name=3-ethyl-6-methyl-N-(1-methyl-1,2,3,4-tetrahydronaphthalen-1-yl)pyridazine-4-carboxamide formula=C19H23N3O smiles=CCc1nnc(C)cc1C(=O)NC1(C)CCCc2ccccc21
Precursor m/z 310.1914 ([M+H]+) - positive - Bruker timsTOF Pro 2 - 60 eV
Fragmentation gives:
{(77.0383 54) "C6H5+" | (78.0336 7) "C5H4N+" | (79.0534 7) "C6H7+" | (80.0496 21) "C5H6N+" | (91.0545 39) "C7H7+" | (93.0447 8) "C5H5N2+" | (94.0651 15) "C6H8N+" | (95.0614 15) "C5H7N2+" | (105.0701 9) "C8H9+" | (106.0523 8) "C6H6N2+" | (107.0606 9) "C6H7N2+" | (108.0685 99) "C6H8N2+" | (115.0545 8) "C9H7+" | (117.0705 18) "C9H9+" | (121.0763 76) "C7H9N2+" | (123.0887 47) | (130.0781 8) "C10H10+" | (145.1013 12) "C11H13+" | (149.0715 100) "C8H9N2O+" | (166.0977 28) "C8H12N3O+"}
Ion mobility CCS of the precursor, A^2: 178.9
